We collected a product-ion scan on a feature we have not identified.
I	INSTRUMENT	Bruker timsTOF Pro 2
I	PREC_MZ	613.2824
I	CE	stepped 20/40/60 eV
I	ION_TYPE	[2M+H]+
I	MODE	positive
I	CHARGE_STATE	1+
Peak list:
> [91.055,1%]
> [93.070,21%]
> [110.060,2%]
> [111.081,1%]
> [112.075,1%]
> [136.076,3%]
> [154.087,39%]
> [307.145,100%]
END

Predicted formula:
C16H19FN2O3
Structure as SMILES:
C1CC2CC(O)CC1N2C(=O)C(=O)Nc1cccc(C)c1F
